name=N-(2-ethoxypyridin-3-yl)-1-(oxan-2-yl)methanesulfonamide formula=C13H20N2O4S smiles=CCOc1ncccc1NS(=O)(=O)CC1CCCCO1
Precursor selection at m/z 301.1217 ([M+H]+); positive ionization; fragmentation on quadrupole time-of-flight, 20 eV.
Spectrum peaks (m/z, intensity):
+++ [>30%] | 110.0481 [C5H6N2O+] 111.0558 [C5H7N2O+] 209.1293 273.0911 [C11H17N2O4S+] 301.1224 [C13H21N2O4S+]
++ [5-30%] | 81.0708 [C6H9+] 99.0809 [C6H11O+] 123.0558 [C6H7N2O+] 125.0716 [C6H9N2O+] 138.0794 [C7H10N2O+] 163.0429 [C6H11O3S+] 237.1606
